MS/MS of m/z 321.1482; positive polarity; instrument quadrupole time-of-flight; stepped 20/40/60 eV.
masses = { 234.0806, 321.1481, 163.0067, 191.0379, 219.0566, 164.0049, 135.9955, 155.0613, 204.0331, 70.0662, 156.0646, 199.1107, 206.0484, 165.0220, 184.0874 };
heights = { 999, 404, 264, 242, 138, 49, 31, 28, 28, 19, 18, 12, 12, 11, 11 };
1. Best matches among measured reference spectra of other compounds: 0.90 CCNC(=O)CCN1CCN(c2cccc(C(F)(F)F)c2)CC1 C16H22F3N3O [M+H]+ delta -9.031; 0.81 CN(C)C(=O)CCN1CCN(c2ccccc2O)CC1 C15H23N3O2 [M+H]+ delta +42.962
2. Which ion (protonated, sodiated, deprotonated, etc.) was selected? [M+H]+
3. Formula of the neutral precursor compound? C16H21ClN4O
4. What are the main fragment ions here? 234.0806 C12H13ClN3+; 191.0379 C10H8ClN2+; 163.0067 C8H4ClN2+; 135.9955 C7H3ClN+
5. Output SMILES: Clc1cc(C#N)ccc1N1CCN(CCC(=O)N(C)C)CC1
